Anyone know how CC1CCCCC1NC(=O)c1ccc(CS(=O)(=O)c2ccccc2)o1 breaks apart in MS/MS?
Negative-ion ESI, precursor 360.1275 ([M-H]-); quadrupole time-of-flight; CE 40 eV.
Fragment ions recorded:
m=141.001 h=100 "C6H5O2S-"
m=77.040 h=22 "C6H5-"
m=221.155 h=7
m=93.036 h=5 "C6H5O-"
